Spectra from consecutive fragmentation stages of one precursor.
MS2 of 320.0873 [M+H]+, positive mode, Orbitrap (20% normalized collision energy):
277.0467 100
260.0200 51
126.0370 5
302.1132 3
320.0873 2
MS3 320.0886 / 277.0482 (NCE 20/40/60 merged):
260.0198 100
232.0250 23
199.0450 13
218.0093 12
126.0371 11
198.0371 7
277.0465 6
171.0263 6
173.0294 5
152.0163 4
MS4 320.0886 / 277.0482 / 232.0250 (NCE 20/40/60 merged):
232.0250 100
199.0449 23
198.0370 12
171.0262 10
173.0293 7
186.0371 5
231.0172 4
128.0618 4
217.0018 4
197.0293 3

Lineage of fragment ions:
C15H18N3OS2+, minus C2H5N gives C13H13N2OS2+, minus CH3NO gives C12H10NS2+
Question: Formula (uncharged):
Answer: C15H17N3OS2
Question: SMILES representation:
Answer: Cc1ccsc1C1NC(=O)c2c(sc3c2CCN(C)C3)N1
